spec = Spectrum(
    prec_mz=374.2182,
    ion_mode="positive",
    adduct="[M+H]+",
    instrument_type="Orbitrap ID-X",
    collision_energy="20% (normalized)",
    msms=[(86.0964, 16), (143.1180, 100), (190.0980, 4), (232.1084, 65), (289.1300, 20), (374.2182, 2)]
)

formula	C19H27N5O3
neutral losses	C5H11N (piperidine) to 289.1300
smiles	Cc1nn(C)c2[nH]c(=O)c(CCC(=O)NCC(=O)N3CCCCC3)c(C)c12
